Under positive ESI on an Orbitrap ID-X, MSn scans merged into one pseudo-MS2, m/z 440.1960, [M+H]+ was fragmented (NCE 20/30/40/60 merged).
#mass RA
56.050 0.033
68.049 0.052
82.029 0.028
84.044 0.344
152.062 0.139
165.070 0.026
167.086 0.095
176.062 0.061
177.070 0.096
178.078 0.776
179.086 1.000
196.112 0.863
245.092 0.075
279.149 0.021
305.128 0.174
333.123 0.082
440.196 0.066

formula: C27H25N3O3
precursor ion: C27H26N3O3+
smiles: c1ccc2c(c1)CN(C(=O)CCC1NC(=O)N(c3cccc(C)c3)C1=O)Cc1ccccc1-2
